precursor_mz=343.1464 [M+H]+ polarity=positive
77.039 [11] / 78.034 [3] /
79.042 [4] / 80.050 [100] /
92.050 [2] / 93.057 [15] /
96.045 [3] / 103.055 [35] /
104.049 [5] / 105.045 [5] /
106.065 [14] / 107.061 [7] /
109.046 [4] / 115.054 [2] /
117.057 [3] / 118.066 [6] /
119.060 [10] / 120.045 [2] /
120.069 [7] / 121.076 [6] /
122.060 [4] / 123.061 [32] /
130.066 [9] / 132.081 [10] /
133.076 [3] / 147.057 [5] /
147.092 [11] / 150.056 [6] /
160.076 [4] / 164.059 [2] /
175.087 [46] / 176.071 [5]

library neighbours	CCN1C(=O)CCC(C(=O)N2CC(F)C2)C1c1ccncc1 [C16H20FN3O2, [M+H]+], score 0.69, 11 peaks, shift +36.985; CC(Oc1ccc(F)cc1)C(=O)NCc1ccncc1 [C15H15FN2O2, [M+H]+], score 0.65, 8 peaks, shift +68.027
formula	C19H19FN2O3
diagnostic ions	77.039 = phenyl
smiles	O=C(O)C1CCC(=O)N(CCc2ccc(F)cc2)C1c1ccncc1
instrument	Bruker timsTOF Pro 2
collision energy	60 eV
ccs	178.2
